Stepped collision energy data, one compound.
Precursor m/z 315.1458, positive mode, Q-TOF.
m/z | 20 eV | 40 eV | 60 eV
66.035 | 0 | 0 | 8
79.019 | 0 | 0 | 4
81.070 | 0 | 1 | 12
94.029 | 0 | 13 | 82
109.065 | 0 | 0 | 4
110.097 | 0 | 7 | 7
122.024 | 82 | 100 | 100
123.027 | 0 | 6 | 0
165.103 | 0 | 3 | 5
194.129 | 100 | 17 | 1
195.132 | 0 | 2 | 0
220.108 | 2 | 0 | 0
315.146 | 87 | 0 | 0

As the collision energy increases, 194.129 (C10H16N3O+) gives way to 122.024 (C6H4NO2+) as the dominant ion.
Adduct: [M+H]+
Fragments: 194.129 C10H16N3O+; 122.024 C6H4NO2+; 94.029 C5H4NO+; 81.070 C6H9+
Formula: C16H18N4O3
Smiles: C12(c3nc(C)no3)CCCC1CN(C(=O)c1ccc(O)nc1)C2
